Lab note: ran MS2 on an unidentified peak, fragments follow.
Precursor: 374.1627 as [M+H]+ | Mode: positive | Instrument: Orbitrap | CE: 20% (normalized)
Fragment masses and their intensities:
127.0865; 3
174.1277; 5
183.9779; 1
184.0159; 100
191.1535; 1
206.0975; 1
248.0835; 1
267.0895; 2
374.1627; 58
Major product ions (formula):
184.0159 C8H7ClNO2+; 174.1277 C12H16N+; 127.0865 C6H11N2O+
Formula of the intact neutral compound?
C20H24ClN3O2
To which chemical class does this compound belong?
Benzylpiperidines
Putative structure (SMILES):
COc1cc(N)c(Cl)cc1C(=O)NC1CCN(Cc2ccccc2)CC1
What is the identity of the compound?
Clebopride
